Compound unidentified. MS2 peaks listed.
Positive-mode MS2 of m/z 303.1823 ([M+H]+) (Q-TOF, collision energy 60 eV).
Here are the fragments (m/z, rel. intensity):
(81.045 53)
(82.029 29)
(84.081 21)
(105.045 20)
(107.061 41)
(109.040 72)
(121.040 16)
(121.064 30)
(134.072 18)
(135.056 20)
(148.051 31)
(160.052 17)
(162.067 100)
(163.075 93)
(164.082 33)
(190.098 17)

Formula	C16H22N4O2
Smiles	COc1ccc2nc(C)c(C(=O)N3CCCC3C(C)C)n2n1
Name	1-{6-methoxy-2-methylimidazo[1,2-b]pyridazine-3-carbonyl}-2-(propan-2-yl)pyrrolidine
